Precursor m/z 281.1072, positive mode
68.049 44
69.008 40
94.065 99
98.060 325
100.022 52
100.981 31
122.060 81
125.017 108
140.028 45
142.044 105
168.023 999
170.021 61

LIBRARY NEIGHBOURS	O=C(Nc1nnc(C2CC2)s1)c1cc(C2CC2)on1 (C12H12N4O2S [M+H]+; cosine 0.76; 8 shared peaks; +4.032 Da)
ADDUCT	[M+H]+
NEUTRAL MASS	280.0994
CANDIDATE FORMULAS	C12H16N4O2S (+1.9 ppm), C7H17ClN8S (+4.9 ppm), C9H14F2N4O4 (+5.8 ppm), C8H16N4O7 (-7.1 ppm); 28 CHNOPSFCl formulas within 10 ppm
FORMULA	C12H16N4O2S
SMILES	O=C(Nc1nnc(C2CC2)s1)N1CCC2CC2(O)C1
NAME	rac-(1R,6R)-N-(5-cyclopropyl-1,3,4-thiadiazol-2-yl)-1-hydroxy-3-azabicyclo[4.1.0]heptane-3-carboxamide
INSTRUMENT	Bruker timsTOF Pro 2
COLLISION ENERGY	40 eV
CCS	165.0
